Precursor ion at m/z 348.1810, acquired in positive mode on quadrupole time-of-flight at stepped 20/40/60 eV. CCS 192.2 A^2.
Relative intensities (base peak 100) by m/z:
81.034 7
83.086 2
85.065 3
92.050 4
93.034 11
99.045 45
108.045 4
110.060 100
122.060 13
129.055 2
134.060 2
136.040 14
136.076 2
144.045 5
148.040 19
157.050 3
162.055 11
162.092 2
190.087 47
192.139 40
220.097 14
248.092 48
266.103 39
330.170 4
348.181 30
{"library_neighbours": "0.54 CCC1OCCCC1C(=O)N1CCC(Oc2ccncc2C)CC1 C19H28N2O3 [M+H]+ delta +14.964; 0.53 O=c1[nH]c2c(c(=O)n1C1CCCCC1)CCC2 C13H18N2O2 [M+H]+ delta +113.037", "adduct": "[M+H]+", "formula": "C19H25NO5", "fragments": "266.103 C13H16NO5+, 248.092 C13H14NO4+, 220.097 C12H14NO3+, 192.139 C12H18NO+, 190.087 C11H12NO2+, 148.040 C8H6NO2+, 110.060 C6H8NO+, 99.045 C5H7O2+", "name": "4-{[3-(cyclohexyloxy)phenyl]carbamoyl}oxane-4-carboxylic acid", "smiles": "O=C(O)C1(C(=O)Nc2cccc(OC3CCCCC3)c2)CCOCC1"}
